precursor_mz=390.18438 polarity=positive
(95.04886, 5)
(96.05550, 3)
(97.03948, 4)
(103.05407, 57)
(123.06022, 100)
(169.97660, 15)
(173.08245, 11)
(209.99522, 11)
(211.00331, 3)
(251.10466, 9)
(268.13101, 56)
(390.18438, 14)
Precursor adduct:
[M+H]+
Suggest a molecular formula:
C21H20FN7
Annotated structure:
c1(F)ccc(C(C)Nc2cc(-c3cnn(C)c3)cc(Nc3cnccn3)n2)cc1
Any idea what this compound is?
ilginatinib
MS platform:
Orbitrap ID-X
Which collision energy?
NCE 20/30/60 merged
